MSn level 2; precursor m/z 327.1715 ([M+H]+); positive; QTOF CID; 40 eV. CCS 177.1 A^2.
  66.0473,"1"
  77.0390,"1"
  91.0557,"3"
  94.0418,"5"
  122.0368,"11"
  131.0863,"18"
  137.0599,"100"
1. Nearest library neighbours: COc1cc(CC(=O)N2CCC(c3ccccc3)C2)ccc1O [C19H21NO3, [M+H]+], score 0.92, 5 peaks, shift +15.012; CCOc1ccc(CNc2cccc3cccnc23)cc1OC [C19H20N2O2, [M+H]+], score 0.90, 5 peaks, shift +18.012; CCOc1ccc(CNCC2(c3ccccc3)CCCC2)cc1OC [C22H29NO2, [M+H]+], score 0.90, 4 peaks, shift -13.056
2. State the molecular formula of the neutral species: C19H22N2O3
3. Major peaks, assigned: 137.0599 C8H9O2+, 131.0863 C10H11+, 122.0368 C7H6O2+
4. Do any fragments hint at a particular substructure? 91.0557 = benzyl/tropylium
5. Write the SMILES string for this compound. COc1cc(CNC(=O)NC2(C)Cc3ccccc3C2)ccc1O
